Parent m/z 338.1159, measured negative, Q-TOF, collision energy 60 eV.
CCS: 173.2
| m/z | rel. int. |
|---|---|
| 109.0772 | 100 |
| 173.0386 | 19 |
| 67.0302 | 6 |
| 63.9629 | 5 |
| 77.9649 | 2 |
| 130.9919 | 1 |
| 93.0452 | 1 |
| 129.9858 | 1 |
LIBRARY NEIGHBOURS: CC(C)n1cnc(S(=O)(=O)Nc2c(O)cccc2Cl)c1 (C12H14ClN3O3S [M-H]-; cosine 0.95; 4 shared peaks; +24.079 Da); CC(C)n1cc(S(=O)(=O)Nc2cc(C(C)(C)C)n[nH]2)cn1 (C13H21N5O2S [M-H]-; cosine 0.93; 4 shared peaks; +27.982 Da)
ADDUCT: [M-H]-
FORMULA: C13H20F3N3O2S
SMILES: CC(C)n1cc(S(=O)(=O)NC2CCCCC2C(F)(F)F)cn1
